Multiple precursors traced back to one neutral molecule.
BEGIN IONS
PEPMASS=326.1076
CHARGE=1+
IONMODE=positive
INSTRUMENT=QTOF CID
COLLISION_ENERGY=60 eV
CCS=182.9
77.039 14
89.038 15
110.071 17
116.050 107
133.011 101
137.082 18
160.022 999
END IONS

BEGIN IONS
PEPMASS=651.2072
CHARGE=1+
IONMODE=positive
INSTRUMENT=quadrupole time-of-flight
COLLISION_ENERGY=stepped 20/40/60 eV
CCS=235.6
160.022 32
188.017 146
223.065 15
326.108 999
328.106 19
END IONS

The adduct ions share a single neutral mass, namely 325.1003 from 326.1076 as [M+H]+, 325.1000 from 651.2072 as [2M+H]+.
1. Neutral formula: C16H15N5OS
2. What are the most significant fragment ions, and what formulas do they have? from the [2M+H]+ precursor, 326.108 C16H16N5OS+; 188.017 C10H6NOS+; 160.022 C9H6NS+
3. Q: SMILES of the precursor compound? Cc1nnc2n1CCN(C(=O)c1cnc(-c3ccccc3)s1)C2
